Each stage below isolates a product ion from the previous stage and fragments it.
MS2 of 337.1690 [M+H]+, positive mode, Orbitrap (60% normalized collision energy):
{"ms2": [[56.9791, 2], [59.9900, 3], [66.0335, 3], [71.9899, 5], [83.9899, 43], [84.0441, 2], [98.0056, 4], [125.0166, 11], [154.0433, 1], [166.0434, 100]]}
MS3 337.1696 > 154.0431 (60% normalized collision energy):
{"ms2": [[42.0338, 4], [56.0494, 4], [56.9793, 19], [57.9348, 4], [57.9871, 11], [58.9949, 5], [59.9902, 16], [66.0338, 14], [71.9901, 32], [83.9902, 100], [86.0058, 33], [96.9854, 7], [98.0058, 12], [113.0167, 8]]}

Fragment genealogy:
C16H25N4O2S+ -(C10H17NO2)-> C6H8N3S+
Composition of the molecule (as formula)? C16H24N4O2S
2D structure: n1c(C)sc2nc(C)c(CNC3CCOC4(CCOCC4)C3)n12
